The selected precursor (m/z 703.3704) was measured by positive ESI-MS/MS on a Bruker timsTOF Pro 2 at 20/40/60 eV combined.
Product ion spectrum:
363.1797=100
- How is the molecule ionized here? [2M+Na]+
- Assigned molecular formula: C19H24N4O2
- What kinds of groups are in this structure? amide, benzene ring, pyrazole
- Assigned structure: CN(C)C(=O)CNC(=O)c1cnn(C2CCCC2)c1-c1ccccc1
